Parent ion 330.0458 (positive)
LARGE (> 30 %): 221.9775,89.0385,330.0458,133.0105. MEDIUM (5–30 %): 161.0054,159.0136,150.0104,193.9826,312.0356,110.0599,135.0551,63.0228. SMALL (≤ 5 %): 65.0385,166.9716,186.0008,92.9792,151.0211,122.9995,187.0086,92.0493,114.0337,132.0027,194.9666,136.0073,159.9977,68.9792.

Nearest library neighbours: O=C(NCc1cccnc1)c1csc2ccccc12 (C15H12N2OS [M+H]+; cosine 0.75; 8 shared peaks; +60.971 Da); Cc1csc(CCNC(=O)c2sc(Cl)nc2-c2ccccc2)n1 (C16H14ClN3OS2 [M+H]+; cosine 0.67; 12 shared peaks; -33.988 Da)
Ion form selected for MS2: [M+H]+
Possible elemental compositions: C15H14Cl2FNO2 (-0.1 ppm), C16H12ClN3OS (-1.3 ppm), C9H3F4N9O (-3.5 ppm), C9H8F5N5OS (+4.7 ppm); 45 CHNOPSFCl formulas within 5 ppm
Empirical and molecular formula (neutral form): C16H12ClN3OS
Connectivity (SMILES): c1(-c2nc(Cl)sc2C(=O)NCc2ccccn2)ccccc1
MS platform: Orbitrap ID-X, MSn scans merged into one pseudo-MS2
Energy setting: merged NCE 20/30/40/60
